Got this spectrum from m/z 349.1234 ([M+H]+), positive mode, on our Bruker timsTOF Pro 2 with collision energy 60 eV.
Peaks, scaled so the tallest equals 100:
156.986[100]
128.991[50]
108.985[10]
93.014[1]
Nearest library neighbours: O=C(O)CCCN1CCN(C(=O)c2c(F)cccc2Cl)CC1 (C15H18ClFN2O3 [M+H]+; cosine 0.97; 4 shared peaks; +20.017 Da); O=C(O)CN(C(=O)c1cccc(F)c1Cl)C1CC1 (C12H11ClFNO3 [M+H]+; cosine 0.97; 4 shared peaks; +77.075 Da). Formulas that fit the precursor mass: C17H18ClFN4O (+2.3 ppm), C17H21ClN4S (-4.1 ppm), C10H21FN2O10 (-5.5 ppm), C14H18F2N2O6 (+8.1 ppm); 93 CHNOPSFCl formulas within 10 ppm. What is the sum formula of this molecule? C17H18ClFN4O. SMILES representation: O=C(c1ccc(Cl)cc1F)N1CCC(c2nncn2C2CC2)CC1. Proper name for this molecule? 1-(4-chloro-2-fluorobenzoyl)-4-(4-cyclopropyl-4H-1,2,4-triazol-3-yl)piperidine.
